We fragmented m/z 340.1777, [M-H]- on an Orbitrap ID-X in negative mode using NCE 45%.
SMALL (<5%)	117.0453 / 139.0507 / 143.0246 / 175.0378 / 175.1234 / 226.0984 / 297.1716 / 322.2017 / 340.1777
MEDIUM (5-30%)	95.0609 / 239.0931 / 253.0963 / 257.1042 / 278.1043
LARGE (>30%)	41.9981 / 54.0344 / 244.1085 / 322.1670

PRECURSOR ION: C18H22N5O2-
FRAGMENTS: 322.1670 C18H20N5O-; 244.1085 C13H14N3O2-; 41.9981 CNO-
FORMULA: C18H23N5O2
RDBE: 10
GROUPS: amide; aniline nitrogen; benzene ring; piperidine; pyrazole
SMILES: Cc1cc(C(=O)Nc2ccc(C(N)=O)c(N3CCCCC3)c2)n(C)n1
